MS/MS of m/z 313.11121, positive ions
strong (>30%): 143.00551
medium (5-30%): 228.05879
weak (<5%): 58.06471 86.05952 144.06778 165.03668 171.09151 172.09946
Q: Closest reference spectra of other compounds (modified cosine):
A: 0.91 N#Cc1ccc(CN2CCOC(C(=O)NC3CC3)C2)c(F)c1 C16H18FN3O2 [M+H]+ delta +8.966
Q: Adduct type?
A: [M+H]+
Q: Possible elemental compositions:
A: C14H18FN2O3P (+0.1 ppm), C15H18ClFN2O2 (-0.5 ppm), C16H22ClO2P (-2.1 ppm), C10H19Cl2FN6 (+2.3 ppm); 23 CHNOPSFCl formulas within 5 ppm
Q: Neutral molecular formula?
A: C15H18ClFN2O2
Q: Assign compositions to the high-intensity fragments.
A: 228.05879 C11H12ClFNO+, 143.00551 C7H5ClF+, 86.05952 C4H8NO+
Q: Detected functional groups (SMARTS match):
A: amide, tertiary amine, benzene ring, morpholine, aryl fluoride, aryl chloride
Q: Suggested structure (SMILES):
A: O=C(NC1CC1)C1CN(Cc2c(F)cccc2Cl)CCO1
Q: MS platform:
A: Orbitrap ID-X
Q: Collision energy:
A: NCE 45
